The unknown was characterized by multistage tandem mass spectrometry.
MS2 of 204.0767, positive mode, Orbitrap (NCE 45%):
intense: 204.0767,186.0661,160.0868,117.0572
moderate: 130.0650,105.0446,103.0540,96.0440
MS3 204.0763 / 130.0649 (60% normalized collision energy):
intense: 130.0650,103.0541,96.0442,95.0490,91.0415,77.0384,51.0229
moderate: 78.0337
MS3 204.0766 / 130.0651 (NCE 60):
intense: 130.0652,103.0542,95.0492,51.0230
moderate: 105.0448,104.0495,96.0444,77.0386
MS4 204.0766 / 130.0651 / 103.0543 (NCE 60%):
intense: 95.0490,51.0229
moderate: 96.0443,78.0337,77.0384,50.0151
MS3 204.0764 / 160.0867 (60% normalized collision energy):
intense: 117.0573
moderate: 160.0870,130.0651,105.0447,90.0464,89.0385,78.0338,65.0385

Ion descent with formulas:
C10H10N3O2+, minus CO2 gives C9H10N3+
adduct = [M+H]+
formula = C10H9N3O2
smiles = Cn1cc(C(=O)O)c(-c2cccnc2)n1
